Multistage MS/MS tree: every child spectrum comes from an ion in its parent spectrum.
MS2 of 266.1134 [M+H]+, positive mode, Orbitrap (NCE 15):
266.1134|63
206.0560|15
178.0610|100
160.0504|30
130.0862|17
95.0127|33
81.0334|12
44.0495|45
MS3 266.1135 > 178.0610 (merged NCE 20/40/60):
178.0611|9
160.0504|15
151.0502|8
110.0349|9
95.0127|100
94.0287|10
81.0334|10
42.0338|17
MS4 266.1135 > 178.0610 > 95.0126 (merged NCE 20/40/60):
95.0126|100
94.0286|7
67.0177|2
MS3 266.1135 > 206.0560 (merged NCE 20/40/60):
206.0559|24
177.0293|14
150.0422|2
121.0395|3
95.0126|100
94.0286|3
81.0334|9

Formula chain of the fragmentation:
C12H16N3O4+ -(C4H8O2)-> C8H8N3O2+ -(C3H5N3)-> C5H3O2+
C12H16N3O4+ -(C3H8O)-> C9H8N3O3+
formula	C12H15N3O4
smiles	CCCOCC(=O)NCc1noc(-c2ccco2)n1
